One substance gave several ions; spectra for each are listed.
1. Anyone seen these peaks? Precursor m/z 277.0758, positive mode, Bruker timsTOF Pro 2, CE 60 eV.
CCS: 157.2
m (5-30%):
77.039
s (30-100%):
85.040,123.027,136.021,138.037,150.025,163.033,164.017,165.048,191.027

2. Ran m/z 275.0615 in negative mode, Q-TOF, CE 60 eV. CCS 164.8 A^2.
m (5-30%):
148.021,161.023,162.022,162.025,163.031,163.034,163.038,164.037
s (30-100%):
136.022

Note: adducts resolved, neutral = 276.0685 from 277.0758 as [M+H]+; 276.0688 from 275.0615 as [M-H]-.
Q: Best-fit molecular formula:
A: C12H12N4O2S
Q: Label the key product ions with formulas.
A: from the [M-H]- precursor, 163.034 C8H7N2S-, 162.025 C8H6N2S-, 148.021 C8H6NS-, 136.022 C7H6NS-
Q: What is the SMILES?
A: Cc1ccc2nc(NC(=O)C3CNC(=O)N3)sc2c1
Q: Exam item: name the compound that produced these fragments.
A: N-(6-methyl-1,3-benzothiazol-2-yl)-2-oxoimidazolidine-4-carboxamide
